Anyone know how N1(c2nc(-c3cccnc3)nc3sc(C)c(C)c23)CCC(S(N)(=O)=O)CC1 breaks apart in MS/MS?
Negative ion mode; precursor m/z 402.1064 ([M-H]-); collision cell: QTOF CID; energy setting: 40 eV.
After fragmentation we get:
abundant at m/z 255.071 [C13H11N4S-],79.981 [H2NO2S-].
less abundant at m/z 321.116 [C18H17N4S-],78.973 [HNO2S-],61.970 [NOS-].
low abundance at m/z 146.028 [C5H8NO2S-],117.001 [C4H5O2S-],63.962 [O2S-].
CCS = 204.2
